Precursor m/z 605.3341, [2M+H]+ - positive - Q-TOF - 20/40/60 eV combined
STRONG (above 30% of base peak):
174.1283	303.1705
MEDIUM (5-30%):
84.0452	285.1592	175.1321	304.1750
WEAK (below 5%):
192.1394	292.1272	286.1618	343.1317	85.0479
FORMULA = C17H22N2O3
GROUPS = amide, lactam, alcohol, benzene ring, piperidine
NAME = 5-{4-[2-(hydroxymethyl)phenyl]piperidine-1-carbonyl}pyrrolidin-2-one
SMILES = O=C1CCC(C(=O)N2CCC(c3ccccc3CO)CC2)N1
